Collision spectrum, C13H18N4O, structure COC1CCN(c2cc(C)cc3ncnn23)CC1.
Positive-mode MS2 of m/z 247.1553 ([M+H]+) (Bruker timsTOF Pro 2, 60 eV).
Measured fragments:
strong (>30%): 105.0460 107.0613 132.0569 161.0831
medium (5-30%): 78.0348 80.0505 92.0504 117.0452 119.0610 134.0720 173.0830 185.0829
